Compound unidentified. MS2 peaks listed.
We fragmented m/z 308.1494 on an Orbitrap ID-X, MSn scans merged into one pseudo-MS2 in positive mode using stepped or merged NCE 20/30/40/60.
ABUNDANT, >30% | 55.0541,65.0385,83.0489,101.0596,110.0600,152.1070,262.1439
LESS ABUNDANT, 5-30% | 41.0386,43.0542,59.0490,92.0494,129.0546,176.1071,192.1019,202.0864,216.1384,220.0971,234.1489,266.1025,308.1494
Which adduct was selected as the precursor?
[M+H]+
Assigned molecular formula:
C16H21NO5
Substructure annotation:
carboxylic acid, amide, benzene ring
Name:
rac-(2R,3R,5R)-3-methyl-5-[(2-propoxyphenyl)carbamoyl]oxolane-2-carboxylic acid
In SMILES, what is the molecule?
O(CCC)c1ccccc1NC(=O)C1CC(C)C(C(=O)O)O1
